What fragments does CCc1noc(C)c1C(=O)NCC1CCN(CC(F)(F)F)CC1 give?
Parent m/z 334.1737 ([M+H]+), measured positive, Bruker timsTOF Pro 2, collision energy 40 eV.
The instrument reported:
68.014 -> 41
96.045 -> 100
112.037 -> 4 <C3H5F3N+>
126.053 -> 3 <C4H7F3N+>
138.055 -> 56 <C7H8NO2+>
180.100 -> 44 <C8H13F3N+>
CCS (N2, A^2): 174.2
